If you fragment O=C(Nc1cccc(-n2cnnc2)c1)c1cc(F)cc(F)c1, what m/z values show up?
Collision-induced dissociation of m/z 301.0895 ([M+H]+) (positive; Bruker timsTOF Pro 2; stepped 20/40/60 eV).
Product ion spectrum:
113.0201 / 29 (C6H3F2+); 133.0641 / 12; 141.0151 / 49 (C7H3F2O+); 160.0749 / 12; 162.0668 / 6; 177.0504 / 3; 203.0280 / 3; 301.0900 / 100 (C15H11F2N4O+)
CCS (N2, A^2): 175.9
